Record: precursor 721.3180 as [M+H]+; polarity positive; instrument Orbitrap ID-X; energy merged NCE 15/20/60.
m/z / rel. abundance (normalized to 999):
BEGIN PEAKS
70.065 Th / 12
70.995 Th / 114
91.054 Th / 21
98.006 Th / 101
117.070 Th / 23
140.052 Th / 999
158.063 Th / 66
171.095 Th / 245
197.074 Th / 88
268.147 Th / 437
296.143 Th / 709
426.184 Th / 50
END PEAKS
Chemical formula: C37H48N6O5S2
Top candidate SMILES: N(C)(Cc1csc(C(C)C)n1)C(=O)NC(C(=O)NC(Cc1ccccc1)CC(O)C(Cc1ccccc1)NC(=O)OCc1cncs1)C(C)C
Library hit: ritonavir
